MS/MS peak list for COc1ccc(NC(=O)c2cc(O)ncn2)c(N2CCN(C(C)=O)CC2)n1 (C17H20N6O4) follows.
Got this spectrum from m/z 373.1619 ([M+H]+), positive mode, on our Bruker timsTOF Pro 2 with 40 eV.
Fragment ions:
97.0404 (59, C4H5N2O+), 112.0765 (215, C6H10NO+), 150.0669 (342, C7H8N3O+), 152.0824 (70, C7H10N3O+), 164.0826 (72, C8H10N3O+), 177.0539 (136), 192.0771 (999, C9H10N3O2+), 208.1094 (66, C10H14N3O2+), 217.1089 (122, C11H13N4O+), 235.1191 (123, C11H15N4O2+), 244.0835 (303, C11H10N5O2+), 270.0992 (525, C13H12N5O2+), 273.0863 (397), 288.1101 (828, C13H14N5O3+), 313.1424 (71, C15H17N6O2+), 331.1522 (308, C15H19N6O3+)
